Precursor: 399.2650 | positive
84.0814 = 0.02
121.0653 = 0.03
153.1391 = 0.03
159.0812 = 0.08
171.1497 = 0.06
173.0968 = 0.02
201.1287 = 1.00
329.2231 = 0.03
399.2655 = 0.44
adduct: [M+H]+
formula: C24H34N2O3
diagnostic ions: 84.0814 = tetrahydropyridinium (piperidine type)
rdbe: 9
groups: amide, methoxy, benzene ring, piperidine
smiles: CCCC(=O)NC1CCCN(C(=O)C2(c3ccc(OC)cc3)CC3(CCC3)C2)C1
instrument: Bruker timsTOF Pro 2
collision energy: 20 eV
ccs: 196.7
